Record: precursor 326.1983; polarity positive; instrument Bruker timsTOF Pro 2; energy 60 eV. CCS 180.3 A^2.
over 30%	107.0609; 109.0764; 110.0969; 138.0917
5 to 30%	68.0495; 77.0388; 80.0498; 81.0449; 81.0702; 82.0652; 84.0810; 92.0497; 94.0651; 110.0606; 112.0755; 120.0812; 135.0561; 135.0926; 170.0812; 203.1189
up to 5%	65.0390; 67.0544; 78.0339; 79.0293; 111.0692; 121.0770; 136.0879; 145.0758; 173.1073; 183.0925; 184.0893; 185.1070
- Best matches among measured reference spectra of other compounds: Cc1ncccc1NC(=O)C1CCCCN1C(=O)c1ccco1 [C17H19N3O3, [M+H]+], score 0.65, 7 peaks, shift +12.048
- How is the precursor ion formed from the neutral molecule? [M+H]+
- Formula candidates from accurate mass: C18H23N5O (+2.3 ppm), C14H28FNO6 (+2.9 ppm), C14H31NO5S (-3.9 ppm); 21 CHNOPSFCl formulas within 10 ppm
- Which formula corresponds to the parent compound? C18H23N5O
- Annotate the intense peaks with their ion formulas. 138.0917 C8H12NO+; 110.0969 C7H12N+; 109.0764 C6H9N2+; 107.0609 C6H7N2+; 92.0497 C6H6N+
- Structure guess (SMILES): Cc1ccc(NC(=O)C2CCN(C(C)c3ncccn3)CC2)nc1
